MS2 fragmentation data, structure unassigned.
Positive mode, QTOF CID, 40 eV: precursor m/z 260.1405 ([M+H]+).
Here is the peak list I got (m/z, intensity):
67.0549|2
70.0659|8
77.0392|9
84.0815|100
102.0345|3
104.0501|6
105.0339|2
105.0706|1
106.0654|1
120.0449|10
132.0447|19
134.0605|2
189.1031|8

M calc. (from [M+H]+): 260.1405 - 1.0073 = 259.1332 Da
Searched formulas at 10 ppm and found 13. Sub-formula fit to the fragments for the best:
C11H18FN3O3 0.0 ppm, 71%
C7H17N9S +1.8 ppm, 73%
C14H17N3O2 +4.4 ppm, 100%
C9H18ClN7 +7.7 ppm, 95%
C9H15F2N7 -9.6 ppm, 74%
Fragment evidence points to C14H17N3O2; deviation +4.4 ppm, 8 rings plus double bonds.
Reading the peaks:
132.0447 C8H6NO+, loss of C6H12N2O
120.0449 C7H6NO+, loss of C7H12N2O
84.0815 C5H10N+, loss of C9H8N2O2
77.0392 C6H5+, loss of C8H13N3O2; phenyl
70.0659 C4H8N+, loss of C10H10N2O2
The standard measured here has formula C14H17N3O2 and structure C1(NC(C)C(=O)NCc2noc3ccccc23)CC1.
